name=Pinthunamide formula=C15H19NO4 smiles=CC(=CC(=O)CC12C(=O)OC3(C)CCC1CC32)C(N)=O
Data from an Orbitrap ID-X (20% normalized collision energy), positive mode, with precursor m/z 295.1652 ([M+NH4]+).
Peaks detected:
261.112 : 100,
260.128 : 85,
278.139 : 84,
232.134 : 39,
215.107 : 37,
243.102 : 35,
197.096 : 17,
112.040 : 11
